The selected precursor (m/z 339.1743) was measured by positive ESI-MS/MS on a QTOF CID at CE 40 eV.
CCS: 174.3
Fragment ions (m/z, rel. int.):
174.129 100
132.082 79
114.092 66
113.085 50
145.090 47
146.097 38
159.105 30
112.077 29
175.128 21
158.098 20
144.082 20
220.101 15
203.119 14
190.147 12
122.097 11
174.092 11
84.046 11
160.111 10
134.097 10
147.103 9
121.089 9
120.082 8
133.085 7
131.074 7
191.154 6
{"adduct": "[M+H]+", "formula": "C17H26N2O3S", "smiles": "C1(CC)CN(C)c2ccccc2CN1C(=O)CS(=O)(=O)C(C)C"}
